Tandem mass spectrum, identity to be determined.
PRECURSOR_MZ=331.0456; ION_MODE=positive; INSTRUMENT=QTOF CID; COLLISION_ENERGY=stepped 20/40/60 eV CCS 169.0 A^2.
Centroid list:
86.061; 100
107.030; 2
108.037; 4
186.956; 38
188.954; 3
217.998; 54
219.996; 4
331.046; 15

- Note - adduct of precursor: [M+H]+
- Suggest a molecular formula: C13H16BrFN2O2
- What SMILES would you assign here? CN(Cc1cc(Br)ccc1F)C(=O)C1COCCN1
